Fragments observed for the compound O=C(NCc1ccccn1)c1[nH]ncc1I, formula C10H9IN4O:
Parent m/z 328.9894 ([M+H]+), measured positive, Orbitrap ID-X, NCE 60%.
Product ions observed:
strong (>30%): 110.0600 220.9208 [C4H2IN2O+]
medium (5-30%): 65.0385 66.0099 92.0494 [C6H6N+] 109.0760 [C6H9N2+] 155.0604
